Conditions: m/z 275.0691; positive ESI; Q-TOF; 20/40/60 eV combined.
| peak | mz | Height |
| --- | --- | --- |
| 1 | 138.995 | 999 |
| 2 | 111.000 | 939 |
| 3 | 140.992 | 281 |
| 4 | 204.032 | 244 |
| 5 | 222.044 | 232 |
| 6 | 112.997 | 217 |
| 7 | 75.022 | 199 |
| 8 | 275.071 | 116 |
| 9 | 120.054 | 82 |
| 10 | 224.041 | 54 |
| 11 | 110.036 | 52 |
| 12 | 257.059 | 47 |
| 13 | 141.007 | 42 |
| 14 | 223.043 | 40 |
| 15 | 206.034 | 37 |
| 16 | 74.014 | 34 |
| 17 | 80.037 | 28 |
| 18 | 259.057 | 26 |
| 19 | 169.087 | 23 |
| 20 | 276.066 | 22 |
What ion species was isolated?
[M+H]+
Anyone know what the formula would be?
C13H11ClN4O
Molecule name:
4-chloro-N-[1-(2-cyanoethyl)-1H-pyrazol-3-yl]benzamide
Propose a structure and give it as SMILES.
N#CCCn1ccc(NC(=O)c2ccc(Cl)cc2)n1
